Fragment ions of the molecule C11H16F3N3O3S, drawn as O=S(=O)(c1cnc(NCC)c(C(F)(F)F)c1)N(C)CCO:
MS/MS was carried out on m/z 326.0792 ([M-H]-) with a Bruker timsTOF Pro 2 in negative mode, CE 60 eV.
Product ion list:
Large [30-100%]: 173.0340 [C7H4F3N2-] 189.0286
Medium [5-30%]: 102.0225 107.0161 145.0162 148.0408 188.0562
Small [0-5%]: 127.0318 143.0429 [C6H5F2N2-] 147.0362 [C8H4FN2-] 163.0301 168.0494 187.0515 189.0217
Ion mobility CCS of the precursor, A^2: 167.3
